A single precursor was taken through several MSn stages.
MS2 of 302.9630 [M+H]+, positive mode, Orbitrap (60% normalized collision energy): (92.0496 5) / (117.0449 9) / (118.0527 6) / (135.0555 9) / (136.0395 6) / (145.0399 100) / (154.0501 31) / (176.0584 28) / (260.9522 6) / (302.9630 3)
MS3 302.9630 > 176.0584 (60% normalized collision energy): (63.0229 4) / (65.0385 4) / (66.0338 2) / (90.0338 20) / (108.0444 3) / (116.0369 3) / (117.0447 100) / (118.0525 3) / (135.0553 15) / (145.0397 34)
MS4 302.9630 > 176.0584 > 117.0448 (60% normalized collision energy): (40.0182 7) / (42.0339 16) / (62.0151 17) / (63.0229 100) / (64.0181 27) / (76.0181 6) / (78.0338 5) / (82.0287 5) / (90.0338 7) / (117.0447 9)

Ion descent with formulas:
C9H8IN2O2+ -(I)-> C9H8N2O2+ -(C2H3O2)-> C7H5N2+
Elemental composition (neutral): C9H7IN2O2. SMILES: COC(=O)c1ccc2ncc(I)n2c1.
